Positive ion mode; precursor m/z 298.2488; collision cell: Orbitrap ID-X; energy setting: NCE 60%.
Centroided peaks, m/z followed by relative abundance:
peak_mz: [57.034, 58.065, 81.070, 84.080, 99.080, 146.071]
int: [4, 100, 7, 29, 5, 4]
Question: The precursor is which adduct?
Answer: [M+H]+
Question: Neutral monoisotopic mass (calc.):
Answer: 297.2416
Question: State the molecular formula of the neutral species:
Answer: C16H31N3O2
Question: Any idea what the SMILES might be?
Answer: CC1(C)CC(NC(=O)NC2(C)CCCOC2)CC(C)(C)N1
